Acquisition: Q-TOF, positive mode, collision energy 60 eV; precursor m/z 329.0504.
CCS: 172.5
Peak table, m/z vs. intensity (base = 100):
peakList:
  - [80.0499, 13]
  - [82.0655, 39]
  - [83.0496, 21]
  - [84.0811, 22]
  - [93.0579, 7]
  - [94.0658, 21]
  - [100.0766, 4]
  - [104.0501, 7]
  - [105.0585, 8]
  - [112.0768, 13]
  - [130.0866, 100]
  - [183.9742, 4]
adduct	[M+H]+
neutral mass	328.0423
precursor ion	C13H18BrN2O3+
fragments	130.0866 C6H12NO2+; 112.0768 C6H10NO+; 105.0585 C7H7N+; 94.0658 C6H8N+; 84.0811 C5H10N+; 83.0496 C5H7O+; 82.0655 C5H8N+; 80.0499 C5H6N+
formula	C13H17BrN2O3
rdbe	6
groups	amide, alcohol, tertiary amine, benzene ring, pyrrolidine, aryl bromide
smiles	O=C(CN1CC(O)CC1CO)Nc1ccc(Br)cc1
name	N-(4-bromophenyl)-2-[(2S,4S)-4-hydroxy-2-(hydroxymethyl)pyrrolidin-1-yl]acetamide
